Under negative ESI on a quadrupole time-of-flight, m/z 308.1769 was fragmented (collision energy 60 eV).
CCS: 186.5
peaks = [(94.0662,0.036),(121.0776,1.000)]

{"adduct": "[M-H]-", "neutral_mass": "309.1841", "candidate_formulas": "C19H23N3O (+0.2 ppm), C9H21F2N9O (+1.5 ppm), C14H23F4N3 (+4.4 ppm), C9H24FN9S (-5.7 ppm), C13H28ClN3O3 (+7.3 ppm); 16 CHNOPSFCl formulas within 10 ppm", "formula": "C19H23N3O", "smiles": "n1c(C)ccc(NC(=O)NCC2(C)Cc3ccccc3C2)c1C", "name": "1-(2,6-dimethylpyridin-3-yl)-3-[(2-methyl-2,3-dihydro-1H-inden-2-yl)methyl]urea"}
